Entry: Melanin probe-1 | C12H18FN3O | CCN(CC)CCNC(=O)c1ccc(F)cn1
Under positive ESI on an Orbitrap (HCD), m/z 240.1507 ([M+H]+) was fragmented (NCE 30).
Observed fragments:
big peaks, > 30 %: 167.0618
mid-size peaks, 5–30 %: 142.0301
small peaks, ≤ 5 %: 74.0963, 100.1121, 123.0354, 240.1516
